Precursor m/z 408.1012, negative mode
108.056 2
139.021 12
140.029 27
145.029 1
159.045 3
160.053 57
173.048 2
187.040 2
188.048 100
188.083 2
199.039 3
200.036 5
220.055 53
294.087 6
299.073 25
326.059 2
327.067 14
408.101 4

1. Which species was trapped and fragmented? [M-H]-
2. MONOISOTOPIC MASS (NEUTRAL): 409.1096
3. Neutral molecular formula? C21H19N3O4S
4. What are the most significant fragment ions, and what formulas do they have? 220.055 C10H10N3OS-; 160.053 C8H6N3O-; 159.045 C10H7O2-; 140.029 C5H6N3S-
5. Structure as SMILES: Cc1c(O)ccc2c(CSc3nnc(C4CC4)n3Cc3ccco3)cc(=O)oc12
6. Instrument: Bruker timsTOF Pro 2
7. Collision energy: 40 eV
8. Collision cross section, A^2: 191.4
